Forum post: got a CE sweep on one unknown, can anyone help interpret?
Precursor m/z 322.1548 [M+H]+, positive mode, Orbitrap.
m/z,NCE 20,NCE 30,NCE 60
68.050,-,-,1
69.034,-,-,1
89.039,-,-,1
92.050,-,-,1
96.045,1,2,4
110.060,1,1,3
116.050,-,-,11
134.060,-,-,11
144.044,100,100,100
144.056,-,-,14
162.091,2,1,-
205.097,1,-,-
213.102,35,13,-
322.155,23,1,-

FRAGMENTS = 213.102 C13H13N2O+, 144.044 C9H6NO+, 134.060 C8H8NO+, 116.050 C8H6N+
FORMULA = C19H19N3O2
SMILES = Cc1ccc(OC2CCN(C(=O)c3ccc4cc[nH]c4c3)C2)nc1
